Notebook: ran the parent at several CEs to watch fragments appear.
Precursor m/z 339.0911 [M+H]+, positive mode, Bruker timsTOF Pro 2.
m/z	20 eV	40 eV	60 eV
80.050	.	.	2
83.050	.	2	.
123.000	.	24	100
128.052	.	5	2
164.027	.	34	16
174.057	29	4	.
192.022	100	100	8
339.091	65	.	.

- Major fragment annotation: 174.057 C7H9FNO3+
- Neutral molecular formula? C16H16ClFN2O3
- Top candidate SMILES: Cn1c(C(=O)N2CCC(C(F)C(=O)O)C2)c(Cl)c2ccccc21
